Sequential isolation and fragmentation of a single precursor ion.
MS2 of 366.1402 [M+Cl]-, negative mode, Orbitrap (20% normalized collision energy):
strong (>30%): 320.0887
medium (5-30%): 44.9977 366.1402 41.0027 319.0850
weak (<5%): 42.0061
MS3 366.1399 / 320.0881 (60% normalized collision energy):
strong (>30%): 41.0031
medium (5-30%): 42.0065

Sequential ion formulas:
C15H23ClF2N3O3-, minus CH6N2 gives C14H17ClF2NO3-
- What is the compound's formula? C15H23F2N3O3
- Structure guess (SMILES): CNC(=O)C12CCOCC1CN(C(=O)NC1CCC(F)(F)C1)C2
